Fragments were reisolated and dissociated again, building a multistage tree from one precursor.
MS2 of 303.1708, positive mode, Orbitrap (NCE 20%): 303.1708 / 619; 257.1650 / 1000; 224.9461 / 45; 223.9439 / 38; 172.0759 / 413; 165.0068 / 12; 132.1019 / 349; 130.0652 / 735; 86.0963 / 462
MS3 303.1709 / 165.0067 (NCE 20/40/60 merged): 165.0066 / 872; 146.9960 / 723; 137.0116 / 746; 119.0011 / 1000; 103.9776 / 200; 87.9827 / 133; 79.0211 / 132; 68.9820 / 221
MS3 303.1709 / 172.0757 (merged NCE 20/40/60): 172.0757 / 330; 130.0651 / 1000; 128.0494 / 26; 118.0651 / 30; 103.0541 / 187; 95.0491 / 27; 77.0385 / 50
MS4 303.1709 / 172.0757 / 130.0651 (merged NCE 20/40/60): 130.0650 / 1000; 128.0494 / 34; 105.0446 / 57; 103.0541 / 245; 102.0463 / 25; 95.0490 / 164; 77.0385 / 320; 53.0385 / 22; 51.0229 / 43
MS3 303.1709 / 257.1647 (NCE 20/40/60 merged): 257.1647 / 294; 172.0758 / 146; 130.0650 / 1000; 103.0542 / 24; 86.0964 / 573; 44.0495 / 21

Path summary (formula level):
C17H23N2O3+, minus C6H13NO2 gives C11H10NO+, minus C2H2O gives C9H8N+
C17H23N2O3+, minus CH2O2 gives C16H21N2O+
{"adduct": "[M+H]+", "formula": "C17H22N2O3", "class": "Amino acids, peptides, and analogues", "smiles": "CC(C)CC(NC(=O)CCn1ccc2ccccc21)C(=O)O"}
